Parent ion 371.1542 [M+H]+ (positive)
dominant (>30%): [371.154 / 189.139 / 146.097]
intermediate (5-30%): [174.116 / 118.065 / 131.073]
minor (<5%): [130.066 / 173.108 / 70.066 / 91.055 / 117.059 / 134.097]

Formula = C19H22N4O2S
Fragments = 189.139 C12H17N2+, 174.116 C11H14N2+, 146.097 C10H12N+
Smiles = N1(CC2=NS(=O)(=O)c3ccccc3N2)CCN(c2ccccc2C)CC1
Instrument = Bruker timsTOF Pro 2
Collision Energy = stepped 20/40/60 eV
Ccs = 183.9
